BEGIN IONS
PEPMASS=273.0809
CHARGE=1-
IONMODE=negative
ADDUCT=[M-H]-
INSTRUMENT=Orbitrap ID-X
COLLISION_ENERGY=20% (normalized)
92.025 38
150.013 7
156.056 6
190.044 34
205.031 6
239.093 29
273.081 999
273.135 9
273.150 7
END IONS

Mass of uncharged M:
274.0888
The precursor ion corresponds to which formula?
C13H13N4OS-
Provide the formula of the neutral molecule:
C13H14N4OS
Compute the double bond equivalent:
9
Substructures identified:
amide, imidazole, thiazole
Propose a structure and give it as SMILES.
C=CCN(C(=O)c1csc(-c2cnc[nH]2)n1)C1CC1
